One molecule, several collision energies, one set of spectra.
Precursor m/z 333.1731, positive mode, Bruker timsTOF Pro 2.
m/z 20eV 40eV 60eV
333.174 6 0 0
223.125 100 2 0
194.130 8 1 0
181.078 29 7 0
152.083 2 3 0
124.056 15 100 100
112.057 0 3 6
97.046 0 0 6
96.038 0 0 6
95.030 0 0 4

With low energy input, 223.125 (C12H16FN2O+) is the prominent product ion; with high energy input, 124.056 (C7H7FN+) is.
{"adduct": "[M+H]+", "fragments": "223.125 C12H16FN2O+; 181.078 C9H10FN2O+; 124.056 C7H7FN+", "formula": "C17H21FN4O2", "smiles": "N(CC(=O)Nc1ccc(F)cc1)(Cc1noc(C2CC2)n1)C(C)C"}
